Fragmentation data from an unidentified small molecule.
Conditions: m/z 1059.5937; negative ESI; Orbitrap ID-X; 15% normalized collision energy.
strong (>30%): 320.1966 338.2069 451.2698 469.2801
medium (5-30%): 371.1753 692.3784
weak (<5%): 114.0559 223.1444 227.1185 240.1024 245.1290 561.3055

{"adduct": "[M+HCOO]-", "neutral_mass": "1014.5943", "formula": "C58H78N8O8", "groups": "amide, secondary amine, benzene ring, pyrrolidine, alkyne", "smiles": "CNC(C)C(=O)NC(C(=O)N1CCCC1C(=O)NC1c2ccccc2CC1OCC#CC#CCOC1Cc2ccccc2C1NC(=O)C1CCCN1C(=O)C(NC(=O)C(C)NC)C1CCCCC1)C1CCCCC1"}
